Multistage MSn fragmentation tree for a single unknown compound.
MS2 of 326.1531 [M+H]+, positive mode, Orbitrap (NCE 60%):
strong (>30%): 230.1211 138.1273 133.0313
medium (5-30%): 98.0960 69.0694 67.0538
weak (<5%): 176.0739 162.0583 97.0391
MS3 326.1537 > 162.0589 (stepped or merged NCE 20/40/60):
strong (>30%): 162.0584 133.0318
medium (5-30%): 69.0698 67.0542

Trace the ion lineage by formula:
C15H24N3O3S+ -(C9H12N2O)-> C6H12NO2S+
FORMULA	C15H23N3O3S
SMILES	O=S1(=O)CCC(CN2CCC(COc3ncccn3)CC2)C1
